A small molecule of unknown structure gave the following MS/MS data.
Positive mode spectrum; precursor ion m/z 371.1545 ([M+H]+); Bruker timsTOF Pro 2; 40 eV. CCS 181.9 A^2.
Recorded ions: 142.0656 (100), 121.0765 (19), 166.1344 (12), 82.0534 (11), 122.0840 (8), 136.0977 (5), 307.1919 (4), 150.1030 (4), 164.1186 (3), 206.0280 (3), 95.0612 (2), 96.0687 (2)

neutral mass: 370.1463
precursor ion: C19H23N4O2S+
fragments: 166.1344 C9H16N3+, 142.0656 C10H8N+, 121.0765 C7H9N2+
formula: C19H22N4O2S
rdbe: 11
groups: sulfonamide; benzene ring; pyridine; imidazole
smiles: CN(CC1CCc2nccn2C1)S(=O)(=O)Cc1cccc2cccnc12
